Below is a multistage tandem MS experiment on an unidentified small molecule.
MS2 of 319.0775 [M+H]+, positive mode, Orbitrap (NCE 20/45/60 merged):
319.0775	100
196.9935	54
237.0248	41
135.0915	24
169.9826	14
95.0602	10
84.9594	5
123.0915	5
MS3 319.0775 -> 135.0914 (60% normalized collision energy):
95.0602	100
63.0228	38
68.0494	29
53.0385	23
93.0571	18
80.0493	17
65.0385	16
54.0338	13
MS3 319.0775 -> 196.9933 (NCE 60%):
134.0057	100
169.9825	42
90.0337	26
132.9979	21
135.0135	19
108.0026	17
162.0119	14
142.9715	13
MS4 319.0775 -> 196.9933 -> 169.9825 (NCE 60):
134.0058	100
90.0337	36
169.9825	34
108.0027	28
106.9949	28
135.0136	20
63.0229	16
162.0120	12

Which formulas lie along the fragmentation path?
C15H16ClN4S+ -(C7H5ClN2S)-> C8H11N2+
C15H16ClN4S+ -(C7H10N2)-> C8H6ClN2S+ -(CHN)-> C7H5ClNS+
formula	C15H15ClN4S
smiles	Cc1cnn(CC2CN(c3nc4c(Cl)cccc4s3)C2)c1
